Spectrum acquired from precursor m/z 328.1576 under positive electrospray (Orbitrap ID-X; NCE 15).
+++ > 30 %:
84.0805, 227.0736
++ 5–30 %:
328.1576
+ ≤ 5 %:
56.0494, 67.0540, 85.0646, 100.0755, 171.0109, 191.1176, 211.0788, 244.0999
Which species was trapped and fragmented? [M+H]+. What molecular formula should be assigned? C16H25NO4S. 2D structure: CCCCOc1ccc(S(=O)(=O)NCC2CCCO2)cc1C.
